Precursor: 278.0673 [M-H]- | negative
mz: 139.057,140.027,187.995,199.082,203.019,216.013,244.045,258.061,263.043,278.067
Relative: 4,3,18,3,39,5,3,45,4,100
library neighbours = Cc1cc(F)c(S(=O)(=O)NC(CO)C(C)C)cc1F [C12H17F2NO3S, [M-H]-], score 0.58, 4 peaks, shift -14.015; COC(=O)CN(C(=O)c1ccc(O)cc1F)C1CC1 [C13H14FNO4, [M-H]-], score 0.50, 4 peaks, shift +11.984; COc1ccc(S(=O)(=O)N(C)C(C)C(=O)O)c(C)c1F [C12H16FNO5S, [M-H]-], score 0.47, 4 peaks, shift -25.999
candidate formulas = C11H15F2NO3S (+1.8 ppm), C8H14ClN5O4 (+4.1 ppm), C11H18FNO2S2 (-6.2 ppm), C9H15ClFN5S (+9.0 ppm); 27 CHNOPSFCl formulas within 10 ppm
formula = C11H15F2NO3S
fragments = 258.061 C11H13FNO3S-, 203.019 C8H8FO3S-, 187.995 C7H5FO3S-
groups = methoxy; sulfonamide; benzene ring; aryl fluoride
smiles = COc1ccc(S(=O)(=O)NCCCF)c(C)c1F
instrument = Bruker timsTOF Pro 2
collision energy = 20 eV
ccs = 158.2
